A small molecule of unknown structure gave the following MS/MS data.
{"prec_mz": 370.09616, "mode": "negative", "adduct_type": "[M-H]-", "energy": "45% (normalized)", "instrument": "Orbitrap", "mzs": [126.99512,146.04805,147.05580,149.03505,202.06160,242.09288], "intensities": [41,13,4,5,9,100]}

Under [M-H]-, neutral M equals 370.09616 + 1.0073 = 371.1034 Da.
Mass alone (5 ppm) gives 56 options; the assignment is C19H18ClN3O3, error -0.6 ppm, RDBE 12.
Reading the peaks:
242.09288 C13H12N3O2-, loss of C6H5ClO
202.06160 C10H8N3O2-, loss of C9H9ClO
147.05580 C8H7N2O-, loss of C11H10ClNO2
126.99512 C6H4ClO-, loss of C13H13N3O2
Top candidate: 5-[3-(2-chlorophenoxy)pyrrolidine-1-carbonyl]-1-methyl-2,3-dihydro-1H-1,3-benzodiazol-2-one, C19H18ClN3O3, SMILES Cn1c(=O)[nH]c2cc(C(=O)N3CCC(Oc4ccccc4Cl)C3)ccc21
